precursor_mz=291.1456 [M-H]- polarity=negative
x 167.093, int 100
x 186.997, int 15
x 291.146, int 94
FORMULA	C14H20N4O3
SMILES	O=C(C1CC2CCC1O2)N1CCC(c2n[nH]c(=O)[nH]2)CC1
INSTRUMENT	Orbitrap ID-X
COLLISION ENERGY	NCE 30%
